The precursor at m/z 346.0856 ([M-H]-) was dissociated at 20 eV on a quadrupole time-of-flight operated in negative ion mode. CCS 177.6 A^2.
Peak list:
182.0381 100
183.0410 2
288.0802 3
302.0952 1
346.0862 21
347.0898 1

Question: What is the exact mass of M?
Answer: 347.0924
Question: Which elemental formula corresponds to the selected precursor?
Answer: C18H17ClNO4-
Question: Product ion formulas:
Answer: 288.0802 C16H15ClNO2-; 182.0381 C9H9ClNO-
Question: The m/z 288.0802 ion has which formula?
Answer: C16H15ClNO2-
Question: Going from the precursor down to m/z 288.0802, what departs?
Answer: C2H2O2
Question: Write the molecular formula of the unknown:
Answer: C18H18ClNO4
Question: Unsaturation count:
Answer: 10
Question: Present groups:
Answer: carboxylic acid; amide; benzene ring; aryl chloride
Question: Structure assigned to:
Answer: 2-(4-{[1-(3-chloro-4-methylphenyl)-N-methylformamido]methyl}phenoxy)acetic acid
Question: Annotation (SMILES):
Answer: Cc1ccc(C(=O)N(C)Cc2ccc(OCC(=O)O)cc2)cc1Cl
